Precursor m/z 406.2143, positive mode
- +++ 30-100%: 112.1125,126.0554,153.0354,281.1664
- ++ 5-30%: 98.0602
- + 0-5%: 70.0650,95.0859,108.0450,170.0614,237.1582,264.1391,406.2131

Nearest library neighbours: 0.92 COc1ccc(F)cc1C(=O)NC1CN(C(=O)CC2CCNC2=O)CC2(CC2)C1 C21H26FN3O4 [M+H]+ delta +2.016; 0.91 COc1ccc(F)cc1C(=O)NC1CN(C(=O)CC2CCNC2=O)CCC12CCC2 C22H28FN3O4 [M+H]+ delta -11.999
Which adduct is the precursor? [M+H]+
MolecularFormula: C21H28FN3O4
Which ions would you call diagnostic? 70.0650 = pyrrolinium (proline/pyrrolidine immonium)
Degrees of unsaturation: 9
Which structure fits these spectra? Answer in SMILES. COc1ccc(F)cc1C(=O)NC1CN(C(=O)CC2CCNC2=O)CC(C)(C)C1
MS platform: Bruker timsTOF Pro 2
CE: 40 eV
CCS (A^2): 200.2
